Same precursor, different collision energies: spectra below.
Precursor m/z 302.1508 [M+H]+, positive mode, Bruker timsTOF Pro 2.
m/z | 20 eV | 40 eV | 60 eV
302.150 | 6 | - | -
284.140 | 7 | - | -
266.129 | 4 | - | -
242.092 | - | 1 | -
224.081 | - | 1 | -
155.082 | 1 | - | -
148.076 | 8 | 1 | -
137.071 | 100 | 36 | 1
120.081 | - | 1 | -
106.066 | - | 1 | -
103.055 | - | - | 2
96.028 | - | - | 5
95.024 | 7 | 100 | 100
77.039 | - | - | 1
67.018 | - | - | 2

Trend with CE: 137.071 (C7H9N2O+) dominant early, 95.024 (C4H3N2O+) dominant late.
Annotate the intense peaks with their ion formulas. 137.071 C7H9N2O+; 95.024 C4H3N2O+
Which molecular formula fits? C16H19N3O3
Translate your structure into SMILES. CC(C)n1ccc(C(=O)Nc2cccc(CCC(=O)O)c2)n1
